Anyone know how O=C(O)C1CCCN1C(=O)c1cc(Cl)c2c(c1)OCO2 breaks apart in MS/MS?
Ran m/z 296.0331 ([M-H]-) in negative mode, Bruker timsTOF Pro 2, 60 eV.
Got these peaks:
89.0022	94
98.9998	6
123.0002	8
123.9961	8
124.9798	49
126.9956	15
130.0290	7
130.0656	9
137.9877	42
157.0542	25
158.0620	10
165.9825	100
179.9872	5
186.0552	7
